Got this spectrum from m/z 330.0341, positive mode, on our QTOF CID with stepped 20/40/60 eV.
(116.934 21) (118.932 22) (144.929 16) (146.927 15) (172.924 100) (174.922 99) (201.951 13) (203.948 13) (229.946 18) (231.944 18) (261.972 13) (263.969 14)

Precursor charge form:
[M+H]+
Neutral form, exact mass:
329.0263
Molecular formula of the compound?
C13H16BrNO4
Identify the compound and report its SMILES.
COC(=O)CN(C(=O)c1coc(Br)c1)C1CCCC1
